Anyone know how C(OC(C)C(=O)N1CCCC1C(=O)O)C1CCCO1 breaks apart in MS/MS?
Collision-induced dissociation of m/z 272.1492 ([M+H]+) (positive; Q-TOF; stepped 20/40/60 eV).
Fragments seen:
m/z 67.0546; rel 4; assignment C5H7+ | m/z 70.0654; rel 18; assignment C4H8N+ | m/z 85.0651; rel 100; assignment C5H9O+ | m/z 96.0814; rel 10; assignment C6H10N+ | m/z 101.0600; rel 3; assignment C5H9O2+ | m/z 114.0557; rel 2; assignment C5H8NO2+ | m/z 116.0708; rel 51; assignment C5H10NO2+ | m/z 129.0915; rel 45; assignment C7H13O2+ | m/z 142.0867; rel 43; assignment C7H12NO2+ | m/z 170.0821; rel 13; assignment C8H12NO3+ | m/z 188.0926; rel 35; assignment C8H14NO4+ | m/z 226.1440; rel 21; assignment C12H20NO3+ | m/z 272.1495; rel 96; assignment C13H22NO5+
